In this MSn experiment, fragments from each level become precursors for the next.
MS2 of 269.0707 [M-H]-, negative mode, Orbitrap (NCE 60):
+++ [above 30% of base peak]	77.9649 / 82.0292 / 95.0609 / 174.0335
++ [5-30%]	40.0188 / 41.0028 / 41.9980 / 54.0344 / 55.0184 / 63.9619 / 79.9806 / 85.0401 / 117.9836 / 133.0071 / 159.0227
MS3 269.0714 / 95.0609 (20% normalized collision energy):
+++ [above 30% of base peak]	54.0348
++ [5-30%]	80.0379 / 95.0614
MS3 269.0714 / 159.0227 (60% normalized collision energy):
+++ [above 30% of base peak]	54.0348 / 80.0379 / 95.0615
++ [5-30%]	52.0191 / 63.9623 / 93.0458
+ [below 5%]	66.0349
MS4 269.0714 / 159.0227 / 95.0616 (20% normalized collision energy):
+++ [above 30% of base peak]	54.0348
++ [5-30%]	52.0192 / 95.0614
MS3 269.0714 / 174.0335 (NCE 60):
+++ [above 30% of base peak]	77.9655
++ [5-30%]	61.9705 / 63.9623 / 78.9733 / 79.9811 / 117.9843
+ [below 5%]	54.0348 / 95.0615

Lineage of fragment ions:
C10H13N4O3S-, minus C5H6N2O3S gives C5H7N2-
C10H13N4O3S-, minus C5H6N2O gives C5H7N2O2S-, minus O2S gives C5H7N2-
C10H13N4O3S-, minus C5H5NO gives C5H8N3O2S-
- Empirical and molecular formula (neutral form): C10H14N4O3S
- Translate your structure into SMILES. Cc1nn(C)cc1S(=O)(=O)NCc1ocnc1C
- Which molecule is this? 1,3-dimethyl-N-[(4-methyl-1,3-oxazol-5-yl)methyl]-1H-pyrazole-4-sulfonamide
